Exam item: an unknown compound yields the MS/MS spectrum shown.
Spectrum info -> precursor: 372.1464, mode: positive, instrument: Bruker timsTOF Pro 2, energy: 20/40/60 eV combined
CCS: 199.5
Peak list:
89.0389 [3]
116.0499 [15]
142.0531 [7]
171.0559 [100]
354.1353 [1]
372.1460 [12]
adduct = [M+H]+
neutral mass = 371.1382
precursor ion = C21H18N5O2+
fragments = 171.0559 C10H7N2O+, 142.0531 C9H6N2+, 116.0499 C8H6N+
formula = C21H17N5O2
rdbe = 16
groups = amide, benzene ring, pyrazole, pyrimidine
smiles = Cc1cc(Oc2ncccn2)ccc1NC(=O)c1ccn(-c2ccccc2)n1
